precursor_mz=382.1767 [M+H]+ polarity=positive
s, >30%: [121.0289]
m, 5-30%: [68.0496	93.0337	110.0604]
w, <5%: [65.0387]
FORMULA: C21H23N3O4
PRECURSOR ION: C21H24N3O4+
FRAGMENTS: 121.0289 C7H5O2+, 110.0604 C6H8NO+, 93.0337 C6H5O+, 68.0496 C4H6N+, 65.0387 C5H5+
SMILES: Cc1cc(C2CCCN2C(=O)c2ccc(OCc3c(C)noc3C)cc2)no1
INSTRUMENT: Bruker timsTOF Pro 2
COLLISION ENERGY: 60 eV
CCS: 198.9
